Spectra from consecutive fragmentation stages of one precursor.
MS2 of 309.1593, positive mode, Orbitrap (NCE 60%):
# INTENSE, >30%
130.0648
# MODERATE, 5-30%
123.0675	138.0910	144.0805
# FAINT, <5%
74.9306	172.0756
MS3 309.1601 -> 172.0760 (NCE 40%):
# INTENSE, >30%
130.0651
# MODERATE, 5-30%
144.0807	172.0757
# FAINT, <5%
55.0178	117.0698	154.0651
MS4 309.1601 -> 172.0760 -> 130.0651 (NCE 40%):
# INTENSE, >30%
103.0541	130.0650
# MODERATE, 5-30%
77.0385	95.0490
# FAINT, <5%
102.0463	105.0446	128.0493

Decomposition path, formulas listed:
C19H21N2O2+ -(C8H11NO)-> C11H10NO+ -(C2H2O)-> C9H8N+
Q: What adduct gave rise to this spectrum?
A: [M+H]+
Q: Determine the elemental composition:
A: C19H20N2O2
Q: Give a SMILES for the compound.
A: c1cc(C)cc(NC(=O)CCc2cccc3[nH]ccc23)c1OC
Q: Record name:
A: 3-(1H-INDOL-4-YL)-N-(2-METHOXY-5-METHYLPHENYL)PROPANAMIDE
